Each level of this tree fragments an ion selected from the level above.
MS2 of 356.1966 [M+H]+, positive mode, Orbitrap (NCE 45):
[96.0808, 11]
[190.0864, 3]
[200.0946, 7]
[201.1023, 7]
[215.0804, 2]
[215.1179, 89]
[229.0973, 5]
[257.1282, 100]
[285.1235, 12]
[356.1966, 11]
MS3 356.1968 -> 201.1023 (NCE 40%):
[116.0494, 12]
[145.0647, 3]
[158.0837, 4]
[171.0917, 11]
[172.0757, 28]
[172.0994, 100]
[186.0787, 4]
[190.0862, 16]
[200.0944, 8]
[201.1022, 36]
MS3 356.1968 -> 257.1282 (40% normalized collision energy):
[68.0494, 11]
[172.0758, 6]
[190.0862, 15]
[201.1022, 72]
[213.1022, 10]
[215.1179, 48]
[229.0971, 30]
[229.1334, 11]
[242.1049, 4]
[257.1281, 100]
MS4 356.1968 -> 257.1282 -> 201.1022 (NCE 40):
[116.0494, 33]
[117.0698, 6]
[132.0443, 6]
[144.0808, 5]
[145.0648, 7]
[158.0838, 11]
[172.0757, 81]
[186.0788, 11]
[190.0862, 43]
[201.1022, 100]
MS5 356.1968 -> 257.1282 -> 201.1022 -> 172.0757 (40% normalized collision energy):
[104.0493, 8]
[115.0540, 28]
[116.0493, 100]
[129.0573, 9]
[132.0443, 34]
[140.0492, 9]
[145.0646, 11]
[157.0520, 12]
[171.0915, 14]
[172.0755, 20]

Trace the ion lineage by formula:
C20H26N3O3+ -(C8H13NO2)-> C12H13N2O+
C20H26N3O3+ -(C5H9NO)-> C15H17N2O2+ -(C3H4O)-> C12H13N2O+ -(CH3N)-> C11H10NO+
Q: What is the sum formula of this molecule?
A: C20H25N3O3
Q: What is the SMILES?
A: COc1ccc2c(C)cc(N3CCOC(C(=O)N4CCCC4)C3)nc2c1
Q: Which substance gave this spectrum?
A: 7-methoxy-4-methyl-2-[2-(pyrrolidine-1-carbonyl)morpholin-4-yl]quinoline
